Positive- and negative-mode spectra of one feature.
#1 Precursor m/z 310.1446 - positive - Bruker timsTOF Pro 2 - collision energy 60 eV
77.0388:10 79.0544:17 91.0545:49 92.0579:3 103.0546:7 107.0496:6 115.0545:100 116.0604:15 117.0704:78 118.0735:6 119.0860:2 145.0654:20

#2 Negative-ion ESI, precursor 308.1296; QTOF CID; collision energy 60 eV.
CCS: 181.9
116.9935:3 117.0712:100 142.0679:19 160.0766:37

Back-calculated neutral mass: 309.1373 from 310.1446 as [M+H]+, 309.1369 from 308.1296 as [M-H]-.
1. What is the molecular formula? C19H19NO3
2. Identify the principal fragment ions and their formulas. from the [M+H]+ precursor, 145.0654 C10H9O+; 117.0704 C9H9+; 115.0545 C9H7+; 91.0545 C7H7+; 79.0544 C6H7+
3. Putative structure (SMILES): O=C(O)CC(NC(=O)c1cccc2c1CCC2)c1ccccc1
4. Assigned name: 3-[(2,3-dihydro-1H-inden-4-yl)formamido]-3-phenylpropanoic acid
